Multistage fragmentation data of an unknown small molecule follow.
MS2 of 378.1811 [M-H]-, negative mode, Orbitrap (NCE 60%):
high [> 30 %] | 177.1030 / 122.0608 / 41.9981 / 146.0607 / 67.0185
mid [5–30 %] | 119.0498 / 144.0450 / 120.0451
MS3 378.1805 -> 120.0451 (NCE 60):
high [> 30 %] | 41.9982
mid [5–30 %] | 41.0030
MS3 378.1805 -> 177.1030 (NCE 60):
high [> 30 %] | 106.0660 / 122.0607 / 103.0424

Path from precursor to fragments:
C22H24N3O3- -(C15H18N2O2)-> C7H6NO-
C22H24N3O3- -(C12H11NO2)-> C10H13N2O-
formula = C22H25N3O3
smiles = CN(C)C(=O)Cc1ccc(NC(=O)C2CCCN2C(=O)c2ccccc2)cc1
